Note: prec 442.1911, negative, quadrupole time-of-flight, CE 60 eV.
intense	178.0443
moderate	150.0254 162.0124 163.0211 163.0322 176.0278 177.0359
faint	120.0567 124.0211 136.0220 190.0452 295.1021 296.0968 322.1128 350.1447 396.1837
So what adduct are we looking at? [M+HCOO]-. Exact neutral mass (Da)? 397.1936. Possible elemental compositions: C21H27N5OS (-1.8 ppm), C22H33Cl2NO (-2.6 ppm), C17H30ClF2N3O3 (-3.7 ppm), C17H33Cl2N3O3 (+7.6 ppm); 67 CHNOPSFCl formulas within 10 ppm. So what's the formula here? C21H27N5OS. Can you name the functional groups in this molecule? alcohol, pyridine, piperidine, thiophene, pyrimidine. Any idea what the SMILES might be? CCc1cc2c(NCc3ccc(N4CCCCC4CCO)nc3)ncnc2s1.
